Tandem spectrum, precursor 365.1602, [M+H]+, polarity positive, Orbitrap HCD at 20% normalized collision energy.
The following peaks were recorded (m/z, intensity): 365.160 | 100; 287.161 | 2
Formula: C20H20N4O3
Precursor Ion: C20H21N4O3+
Smiles: COc1ccc2c(c1)CC(C(=O)NCc1ccnc(-n3ccnc3)c1)CO2
